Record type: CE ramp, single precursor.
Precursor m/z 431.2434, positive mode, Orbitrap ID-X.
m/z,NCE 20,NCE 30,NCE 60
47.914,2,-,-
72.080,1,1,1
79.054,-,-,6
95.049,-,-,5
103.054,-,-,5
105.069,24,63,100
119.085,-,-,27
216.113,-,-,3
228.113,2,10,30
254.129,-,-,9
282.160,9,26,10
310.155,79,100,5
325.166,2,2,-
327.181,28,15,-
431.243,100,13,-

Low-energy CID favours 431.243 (C26H31N4O2+), whereas high-energy CID favours 105.069 (C8H9+).
What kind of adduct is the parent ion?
[M+H]+
Fragmentation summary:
327.181 C18H23N4O2+; 310.155 C18H20N3O2+; 282.160 C17H20N3O+; 228.113 C13H14N3O+; 105.069 C8H9+
What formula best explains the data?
C26H30N4O2
Output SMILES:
CCc1ccc(Oc2nccnc2N2CCC(C(=O)NC(C)c3ccccc3)CC2)cc1
